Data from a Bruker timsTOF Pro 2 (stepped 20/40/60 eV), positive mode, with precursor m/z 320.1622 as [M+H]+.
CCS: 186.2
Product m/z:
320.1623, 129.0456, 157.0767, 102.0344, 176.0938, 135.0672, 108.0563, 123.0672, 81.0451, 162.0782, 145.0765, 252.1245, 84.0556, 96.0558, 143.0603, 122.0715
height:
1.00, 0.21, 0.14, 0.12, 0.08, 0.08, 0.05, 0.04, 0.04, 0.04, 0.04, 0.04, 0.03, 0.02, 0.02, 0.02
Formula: C17H17N7. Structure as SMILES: Cc1nc2cncc(N3CCN(c4ccc(C#N)cc4)CC3)n2n1.
